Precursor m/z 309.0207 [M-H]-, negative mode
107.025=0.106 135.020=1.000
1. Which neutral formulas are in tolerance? C14H12Cl2N2O2 (+1.3 ppm), C10H12F6S2 (-1.6 ppm), C8H16ClFO7S (-3.1 ppm), C9H11F5O4S (-5.9 ppm), C17H10O4S (-6.5 ppm); 93 CHNOPSFCl formulas within 10 ppm
2. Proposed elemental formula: C14H12Cl2N2O2
3. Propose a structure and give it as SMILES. CC(=O)Nc1ccc(=O)n(Cc2ccc(Cl)c(Cl)c2)c1
4. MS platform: Bruker timsTOF Pro 2
5. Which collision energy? 60 eV
6. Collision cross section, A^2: 172.8
